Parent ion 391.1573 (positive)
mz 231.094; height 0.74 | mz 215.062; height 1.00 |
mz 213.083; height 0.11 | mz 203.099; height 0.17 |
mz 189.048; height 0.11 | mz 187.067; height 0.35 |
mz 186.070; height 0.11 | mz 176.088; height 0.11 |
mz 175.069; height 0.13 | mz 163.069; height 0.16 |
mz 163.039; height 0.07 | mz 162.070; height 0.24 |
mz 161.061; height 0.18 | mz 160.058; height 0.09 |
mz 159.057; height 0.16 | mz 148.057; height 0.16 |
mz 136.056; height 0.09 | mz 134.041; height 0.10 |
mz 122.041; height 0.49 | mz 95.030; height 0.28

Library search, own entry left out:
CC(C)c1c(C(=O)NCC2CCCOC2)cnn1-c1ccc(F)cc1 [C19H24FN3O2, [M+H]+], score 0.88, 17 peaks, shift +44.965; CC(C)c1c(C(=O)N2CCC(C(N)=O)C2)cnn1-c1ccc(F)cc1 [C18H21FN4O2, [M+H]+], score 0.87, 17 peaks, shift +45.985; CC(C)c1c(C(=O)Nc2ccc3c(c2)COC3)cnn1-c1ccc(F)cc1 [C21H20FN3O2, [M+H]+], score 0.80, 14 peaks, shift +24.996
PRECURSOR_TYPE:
[M+H]+
Neutral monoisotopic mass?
390.1492
Candidate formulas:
C13H22N6O8 (+0.3 ppm), C22H19FN4O2 (+2.1 ppm), C12H25F3N6OS2 (+4.3 ppm), C17H28ClN2O4P (+6.4 ppm); 125 CHNOPSFCl formulas within 10 ppm
Elemental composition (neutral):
C22H19FN4O2
Which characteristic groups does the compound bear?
amide, benzene ring, pyrazole, aryl fluoride
Write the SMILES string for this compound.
CC(C)c1c(C(=O)Nc2ccc(-c3cnco3)cc2)cnn1-c1ccc(F)cc1
MS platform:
Bruker timsTOF Pro 2
Which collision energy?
60 eV
Collision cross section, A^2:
213.0
